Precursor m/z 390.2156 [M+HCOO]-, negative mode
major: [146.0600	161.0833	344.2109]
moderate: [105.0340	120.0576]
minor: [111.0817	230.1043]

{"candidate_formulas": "C16H32N3O3P (-2.1 ppm), C17H32ClN3O2 (-2.6 ppm), C18H27N5O2 (+2.7 ppm), C15H31ClF3N3 (+4.5 ppm), C17H31NO6 (+6.5 ppm); 18 CHNOPSFCl formulas within 10 ppm", "formula": "C18H27N5O2", "fragments": "344.2109 C18H26N5O2-; 230.1043 C11H12N5O-; 161.0833 C8H9N4-; 111.0817 C7H11O-", "neutral_losses": "CH2O2 (formic acid from the adduct) to 344.2109", "rdbe": "8", "smiles": "C1CCC(C)C(OCCNC(=O)Nc2cnc3c(c2)c(C)nn3C)C1", "name": "3-{1,3-dimethyl-1H-pyrazolo[3,4-b]pyridin-5-yl}-1-{2-[(2-methylcyclohexyl)oxy]ethyl}urea", "instrument": "Bruker timsTOF Pro 2", "collision_energy": "20/40/60 eV combined", "ccs": "202.7"}
